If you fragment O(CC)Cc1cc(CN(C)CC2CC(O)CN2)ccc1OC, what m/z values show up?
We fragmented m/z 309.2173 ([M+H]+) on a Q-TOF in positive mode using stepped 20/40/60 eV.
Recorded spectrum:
<MZ>77.0386 79.0543 91.0543 103.0543 105.0700 135.0806 179.1071 278.1750 309.2182</MZ>
<ab>13 18 6 12 39 79 100 2 14</ab>
<ann>"C6H5+" "C6H7+" "C7H7+" "C8H7+" "C8H9+" "C9H11O+" "C11H15O2+" "C16H24NO3+" "C17H29N2O3+"</ann>
CCS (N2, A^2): 175.3
